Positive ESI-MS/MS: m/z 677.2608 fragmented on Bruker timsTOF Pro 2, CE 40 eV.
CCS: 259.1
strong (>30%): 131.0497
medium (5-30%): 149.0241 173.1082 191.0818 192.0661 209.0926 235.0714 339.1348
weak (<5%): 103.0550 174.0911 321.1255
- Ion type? [2M+H]+
- If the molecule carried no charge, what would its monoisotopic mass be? 338.1267
- Formula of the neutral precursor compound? C19H18N2O4
- SMILES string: O=C1CC(c2ccccc2)N(C(=O)c2ccc(C(=O)O)cc2)CCN1
